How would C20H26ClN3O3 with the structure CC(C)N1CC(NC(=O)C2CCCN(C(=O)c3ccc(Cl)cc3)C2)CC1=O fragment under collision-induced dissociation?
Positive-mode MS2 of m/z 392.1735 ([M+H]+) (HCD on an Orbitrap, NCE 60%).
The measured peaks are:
| m/z | rel. int. |
|---|---|
| 84.044 | 302 |
| 126.091 | 170 |
| 129.010 | 56 |
| 138.994 | 999 |
